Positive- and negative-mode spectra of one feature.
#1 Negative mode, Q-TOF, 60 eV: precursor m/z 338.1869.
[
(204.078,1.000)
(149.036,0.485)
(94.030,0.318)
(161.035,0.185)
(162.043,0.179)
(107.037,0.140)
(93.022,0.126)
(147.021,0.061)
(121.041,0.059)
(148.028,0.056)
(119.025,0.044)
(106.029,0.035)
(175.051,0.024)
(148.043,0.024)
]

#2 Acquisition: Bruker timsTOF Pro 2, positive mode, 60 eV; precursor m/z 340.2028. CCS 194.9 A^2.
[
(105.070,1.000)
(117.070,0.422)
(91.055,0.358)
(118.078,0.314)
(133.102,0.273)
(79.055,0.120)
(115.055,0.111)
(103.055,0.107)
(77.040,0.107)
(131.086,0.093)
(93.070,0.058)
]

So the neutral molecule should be 339.1942 from 338.1869 as [M-H]-; 339.1955 from 340.2028 as [M+H]+.
{"formula": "C20H25N3O2", "fragments": "from the [M+H]+ precursor, 133.102 C10H13+; 118.078 C9H10+; 117.070 C9H9+; 105.070 C8H9+; 91.055 C7H7+", "name": "4-(4-{[4-(propan-2-yl)phenyl]methyl}piperazine-1-carbonyl)-1,2-dihydropyridin-2-one", "smiles": "CC(C)c1ccc(CN2CCN(C(=O)c3cc[nH]c(=O)c3)CC2)cc1"}
